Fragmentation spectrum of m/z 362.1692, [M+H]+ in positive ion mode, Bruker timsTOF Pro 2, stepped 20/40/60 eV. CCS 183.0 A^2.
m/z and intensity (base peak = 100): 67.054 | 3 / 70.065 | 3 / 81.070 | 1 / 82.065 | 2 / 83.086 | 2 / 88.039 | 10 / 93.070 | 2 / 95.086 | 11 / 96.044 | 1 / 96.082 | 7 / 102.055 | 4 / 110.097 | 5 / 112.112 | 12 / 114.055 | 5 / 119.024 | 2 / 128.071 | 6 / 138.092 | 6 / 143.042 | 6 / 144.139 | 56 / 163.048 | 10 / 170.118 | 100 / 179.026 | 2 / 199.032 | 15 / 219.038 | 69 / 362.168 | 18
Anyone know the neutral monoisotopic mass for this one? 361.1613. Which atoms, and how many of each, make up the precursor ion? C16H23F3N3O3+. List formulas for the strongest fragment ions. 219.038 C8H6F3N2O2+; 199.032 C8H5F2N2O2+; 170.118 C9H16NO2+; 163.048 C6H6F3N2+; 144.139 C8H18NO+; 112.112 C7H14N+; 96.082 C6H10N+; 95.086 C7H11+. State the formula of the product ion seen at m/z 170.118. C9H16NO2+. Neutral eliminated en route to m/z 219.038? C8H17NO. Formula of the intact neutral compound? C16H22F3N3O3. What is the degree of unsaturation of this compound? 6. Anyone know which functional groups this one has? methoxy; urea; pyridine; piperidine; trifluoromethyl. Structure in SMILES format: COCC1(C)CCN(C(=O)Nc2cccn(CC(F)(F)F)c2=O)CC1.
